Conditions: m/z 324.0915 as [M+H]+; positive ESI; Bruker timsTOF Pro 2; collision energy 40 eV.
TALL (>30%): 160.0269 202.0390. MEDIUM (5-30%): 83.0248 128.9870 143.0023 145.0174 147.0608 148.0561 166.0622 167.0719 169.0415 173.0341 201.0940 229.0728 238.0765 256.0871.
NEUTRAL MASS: 323.0837
FORMULA: C15H15ClFN3O2
RDBE: 9
GROUPS: alcohol, methoxy, aniline nitrogen, benzene ring, pyrrolidine, pyrimidine, aryl fluoride
SMILES: COc1ncc(Cl)c(N2CC(O)CC2c2ccc(F)cc2)n1
